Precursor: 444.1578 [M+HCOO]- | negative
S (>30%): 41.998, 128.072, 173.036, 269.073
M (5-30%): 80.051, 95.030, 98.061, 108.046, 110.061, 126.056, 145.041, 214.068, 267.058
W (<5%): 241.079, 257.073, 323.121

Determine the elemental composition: C21H22FN3O4. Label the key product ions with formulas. 269.073 C15H10FN2O2-, 173.036 C9H5N2O2-, 128.072 C6H10NO2-, 110.061 C6H8NO-, 41.998 CNO-. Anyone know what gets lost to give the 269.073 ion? C7H13NO4. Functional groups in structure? amide, benzene ring, aryl fluoride. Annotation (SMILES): NC(=O)C1(CNC(=O)c2cccc(NC(=O)c3ccc(F)cc3)c2)CCOCC1. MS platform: Orbitrap ID-X. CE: 60% (normalized).
